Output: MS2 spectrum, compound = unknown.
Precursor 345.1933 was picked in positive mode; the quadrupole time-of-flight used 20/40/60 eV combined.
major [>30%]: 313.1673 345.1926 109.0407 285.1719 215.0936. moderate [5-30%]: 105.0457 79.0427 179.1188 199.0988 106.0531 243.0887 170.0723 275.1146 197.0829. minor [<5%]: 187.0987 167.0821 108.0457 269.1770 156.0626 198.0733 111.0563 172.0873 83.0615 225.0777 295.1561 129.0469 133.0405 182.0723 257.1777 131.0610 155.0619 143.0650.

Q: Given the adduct [M+H]+, what is the neutral mass? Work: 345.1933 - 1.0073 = 344.1860 Da.
There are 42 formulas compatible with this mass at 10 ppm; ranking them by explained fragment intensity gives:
C16H29N2O4P -1.4 ppm, 96%
C18H24N4O3 +3.4 ppm, 96%
C17H29ClN2O3 -1.9 ppm, 89%
C11H21FN10O2 +7.9 ppm, 81%
Tied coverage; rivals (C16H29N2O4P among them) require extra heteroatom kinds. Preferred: C18H24N4O3, +3.4 ppm, RDBE 9.
Fragment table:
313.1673 C17H21N4O2+, loss of methanol (CH4O)
285.1719 C16H21N4O+, loss of C2H4O2
215.0936 C11H11N4O+, loss of C7H14O2
109.0407 C5H5N2O+, loss of C13H20N2O2
105.0457 C6H5N2+, loss of C12H20N2O3
Substructures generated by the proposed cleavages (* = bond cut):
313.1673 *C(=O)C(NC(=O)c1cnn(C(CC)CC)c1C)c1cccnc1
285.1719 *C(NC(=O)c1cnn(C(CC)CC)c1C)c1cccnc1
215.0936 *C(NC(=O)c1cnn(*)c1C)c1cccnc1
109.0407 *C(=O)c1cnn(*)c1C
The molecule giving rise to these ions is CCC(CC)n1ncc(C(=O)NC(C(=O)OC)c2cccnc2)c1C (C18H24N4O3).
